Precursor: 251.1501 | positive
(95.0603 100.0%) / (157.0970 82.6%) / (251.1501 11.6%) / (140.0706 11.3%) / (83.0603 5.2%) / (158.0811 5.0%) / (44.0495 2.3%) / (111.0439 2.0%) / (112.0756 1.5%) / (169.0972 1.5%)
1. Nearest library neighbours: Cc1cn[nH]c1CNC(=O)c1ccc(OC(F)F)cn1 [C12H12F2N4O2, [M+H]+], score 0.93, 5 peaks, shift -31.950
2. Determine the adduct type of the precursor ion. [M+H]+
3. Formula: C12H18N4O2
4. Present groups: amide, secondary amine, pyrrolidine, imidazole
5. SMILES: O1CC2CNCC2(C(=O)NCc2nc[nH]c2C)C1
6. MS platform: Orbitrap ID-X
7. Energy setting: 30% (normalized)
